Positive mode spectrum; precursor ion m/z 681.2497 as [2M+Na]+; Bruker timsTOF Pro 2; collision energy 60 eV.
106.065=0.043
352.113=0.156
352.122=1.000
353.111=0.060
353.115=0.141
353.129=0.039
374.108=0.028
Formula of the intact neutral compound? C16H16FN5O2. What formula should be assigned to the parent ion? C32H32F2N10NaO4+. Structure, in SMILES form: CNC(=O)Cn1cc(NC(=O)Cc2c[nH]c3cc(F)ccc23)cn1. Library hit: 2-{4-[2-(6-fluoro-1H-indol-3-yl)acetamido]-1H-pyrazol-1-yl}-N-methylacetamide.
